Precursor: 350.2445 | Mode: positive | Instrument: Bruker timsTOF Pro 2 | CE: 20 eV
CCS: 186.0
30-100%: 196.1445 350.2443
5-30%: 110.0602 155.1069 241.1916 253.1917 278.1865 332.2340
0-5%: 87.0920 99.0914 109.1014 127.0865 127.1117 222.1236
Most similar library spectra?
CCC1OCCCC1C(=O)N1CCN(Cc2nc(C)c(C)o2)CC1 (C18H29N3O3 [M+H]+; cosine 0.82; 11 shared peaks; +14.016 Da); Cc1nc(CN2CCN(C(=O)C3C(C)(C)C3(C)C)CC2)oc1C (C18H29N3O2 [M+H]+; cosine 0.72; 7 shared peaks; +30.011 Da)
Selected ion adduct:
[M+H]+
neutral_monoisotopic_mass:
349.2365
Provide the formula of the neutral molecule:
C19H31N3O3
Annotated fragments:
332.2340 C19H30N3O2+; 278.1865 C15H24N3O2+; 253.1917 C14H25N2O2+; 241.1916 C13H25N2O2+; 196.1445 C10H18N3O+; 155.1069 C9H15O2+; 127.1117 C8H15O+; 110.0602 C6H8NO+
Suggested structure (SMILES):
Cc1nc(CN2CCN(C(=O)C3CCCOC3C(C)C)CC2)oc1C
